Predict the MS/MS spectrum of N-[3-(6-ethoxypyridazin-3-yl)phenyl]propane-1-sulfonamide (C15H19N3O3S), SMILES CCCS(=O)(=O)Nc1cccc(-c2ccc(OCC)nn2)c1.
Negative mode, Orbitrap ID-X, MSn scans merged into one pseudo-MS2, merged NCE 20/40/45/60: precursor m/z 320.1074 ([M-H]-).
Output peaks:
| m/z | Intensity | Ion |
| ---: | ---: | ---: |
| 320.1058 | 67 | C15H18N3O3S- |
| 292.0745 | 6 | C13H14N3O3S- |
| 215.0815 | 2 |  |
| 214.0975 | 66 | C12H12N3O- |
| 213.0893 | 20 | C12H11N3O- |
| 212.0819 | 3 | C12H10N3O- |
| 187.0505 | 14 |  |
| 186.0664 | 100 | C10H8N3O- |
| 185.0585 | 40 | C10H7N3O- |
| 184.0508 | 11 | C10H6N3O- |
| 158.0478 | 4 |  |
| 157.0527 | 6 |  |
| 156.0449 | 5 |  |
| 155.0370 | 2 |  |
| 130.0419 | 3 |  |
| 129.0579 | 3 |  |
| 115.0298 | 5 |  |
| 114.0345 | 7 |  |
| 41.9982 | 11 |  |
| 41.0030 | 38 |  |
